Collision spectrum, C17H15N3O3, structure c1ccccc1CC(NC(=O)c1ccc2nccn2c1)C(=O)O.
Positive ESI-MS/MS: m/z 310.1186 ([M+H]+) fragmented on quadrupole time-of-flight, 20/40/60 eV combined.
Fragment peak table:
BIG PEAKS [30-100%]: [118.053, 264.114, 310.120]
MID-SIZE PEAKS [5-30%]: [117.045, 173.059, 237.103]
SMALL PEAKS [0-5%]: [147.056, 162.067, 209.108]
Ion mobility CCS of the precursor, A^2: 176.0
